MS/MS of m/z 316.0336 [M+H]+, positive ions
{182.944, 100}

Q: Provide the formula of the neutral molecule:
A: C16H14BrNO
Q: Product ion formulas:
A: 182.944 C7H4BrO+
Q: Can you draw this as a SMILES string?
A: O=C(c1ccc(Br)cc1)N1CCc2ccccc2C1
Q: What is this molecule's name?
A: 2-(4-bromobenzoyl)-1,2,3,4-tetrahydroisoquinoline
Q: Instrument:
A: Orbitrap ID-X
Q: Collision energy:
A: NCE 45
